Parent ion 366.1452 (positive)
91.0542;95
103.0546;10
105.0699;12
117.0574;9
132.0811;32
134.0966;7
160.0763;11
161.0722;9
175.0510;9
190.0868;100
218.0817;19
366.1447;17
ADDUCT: [M+H]+
NEUTRAL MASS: 365.1376
FORMULA: C20H19N3O4
PRECURSOR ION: C20H20N3O4+
FRAGMENTS: 190.0868 C11H12NO2+; 175.0510 C9H7N2O2+; 161.0722 C9H9N2O+; 160.0763 C10H10NO+; 132.0811 C9H10N+; 105.0699 C8H9+; 103.0546 C8H7+; 91.0542 C7H7+
NAME: 6-[3-(3-methoxyphenyl)-1,2,4-oxadiazol-5-yl]-4-methyl-5-phenylmorpholin-3-one
SMILES: COc1cccc(-c2noc(C3OCC(=O)N(C)C3c3ccccc3)n2)c1
INSTRUMENT: Bruker timsTOF Pro 2
COLLISION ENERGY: 20/40/60 eV combined
CCS: 192.3
